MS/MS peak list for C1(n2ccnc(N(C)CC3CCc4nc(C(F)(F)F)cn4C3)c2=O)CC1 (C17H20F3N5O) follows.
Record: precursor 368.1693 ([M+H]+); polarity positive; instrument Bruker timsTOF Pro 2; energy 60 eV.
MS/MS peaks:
ProductMz	relative abundance
203.079	193
183.073	430
178.098	437
168.050	203
163.068	115
149.033	124
137.072	361
137.059	999
136.088	231
136.051	810
122.072	186
109.076	137
109.064	214
96.056	132
81.045	160
80.050	128
Ion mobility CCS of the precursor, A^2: 176.8
